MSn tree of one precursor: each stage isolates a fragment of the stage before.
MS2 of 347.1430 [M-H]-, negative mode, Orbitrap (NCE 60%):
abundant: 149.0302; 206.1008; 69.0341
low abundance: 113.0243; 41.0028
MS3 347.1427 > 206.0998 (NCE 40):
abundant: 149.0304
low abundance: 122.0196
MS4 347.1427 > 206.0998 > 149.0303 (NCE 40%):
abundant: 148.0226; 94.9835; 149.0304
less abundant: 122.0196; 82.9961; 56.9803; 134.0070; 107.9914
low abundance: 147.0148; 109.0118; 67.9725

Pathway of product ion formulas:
C18H23N2O3S- -(C6H7NO3)-> C12H16NS- -(C4H9)-> C8H7NS-
So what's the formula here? C18H24N2O3S. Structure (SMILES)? CC(C)(C)C1CCc2c(sc(NC(=O)CCCC(=O)O)c2C#N)C1. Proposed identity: 5-[(6-tert-butyl-3-cyano-4,5,6,7-tetrahydro-1-benzothiophen-2-yl)amino]-5-oxopentanoic acid.
